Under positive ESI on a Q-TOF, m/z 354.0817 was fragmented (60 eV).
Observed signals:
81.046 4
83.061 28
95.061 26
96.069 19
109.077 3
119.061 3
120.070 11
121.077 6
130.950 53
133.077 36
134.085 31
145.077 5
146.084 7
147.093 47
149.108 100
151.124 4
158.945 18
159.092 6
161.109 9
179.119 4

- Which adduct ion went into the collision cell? [M+H]+
- Exact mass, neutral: 353.0739
- PRECURSOR_FORMULA: C15H21BrN3O2+
- Main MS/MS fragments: 149.108 C9H13N2+; 147.093 C9H11N2+; 134.085 C8H10N2+; 133.077 C8H9N2+; 130.950 C4H4Br+
- Fragment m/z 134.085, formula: C8H10N2+
- Neutral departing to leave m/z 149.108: C6H8BrNO2
- What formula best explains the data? C15H20BrN3O2
- RDBE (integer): 7
- Which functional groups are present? secondary amine; furan; imidazole; aryl bromide
- Compound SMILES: Cn1ccnc1C(NCc1ccc(Br)o1)C1CCOCC1
- Give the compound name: [(5-bromofuran-2-yl)methyl][(1-methyl-1H-imidazol-2-yl)(oxan-4-yl)methyl]amine
